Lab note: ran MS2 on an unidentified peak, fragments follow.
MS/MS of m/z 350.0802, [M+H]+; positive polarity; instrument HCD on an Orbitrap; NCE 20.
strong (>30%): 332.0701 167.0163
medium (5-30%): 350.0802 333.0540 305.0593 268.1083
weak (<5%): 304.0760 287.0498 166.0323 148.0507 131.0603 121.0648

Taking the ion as [M+H]+, the neutral mass is 350.0802 - 1.0073 = 349.0729 Da.
5 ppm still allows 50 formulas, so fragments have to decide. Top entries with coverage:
C13H17F2N3O2S2 -0.3 ppm, 93%
C15H15N3O5S -0.9 ppm, 99%
C18H11F4NO2 +1.0 ppm, 90%
C13H9F2N7O3 -1.6 ppm, 93%
C14H21FNO2PS2 -1.8 ppm, 91%
C15H15N3O5S explains m/z 166.0323 as C8H8NOS+, a fragment for which C13H9F2N7O3 has no subformula.
Assigned: C15H15N3O5S; ppm error -0.9; rings + double bonds 10.
Assign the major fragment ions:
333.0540 C15H13N2O5S+, loss of ammonia (H3N)
332.0701 C15H14N3O4S+, loss of water (H2O)
305.0593 C14H13N2O4S+, loss of formamide (or NH3 + CO) (CH3NO)
167.0163 C8H7O2S+, loss of C7H9N3O3
131.0603 C8H7N2+, loss of C7H9NO5S
The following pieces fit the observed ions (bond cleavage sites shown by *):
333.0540 *S(=O)(=O)c1ccc(CCNC(=O)c2ccnc(C(=O)O)c2)cc1
332.0701 *C(=O)c1cc(C(=O)NCCc2ccc(S(N)(=O)=O)cc2)ccn1
167.0163 *CCc1ccc(S(*)(=O)=O)cc1
Structure: NS(=O)(=O)c1ccc(CCNC(=O)c2ccnc(C(=O)O)c2)cc1 (C15H15N3O5S).
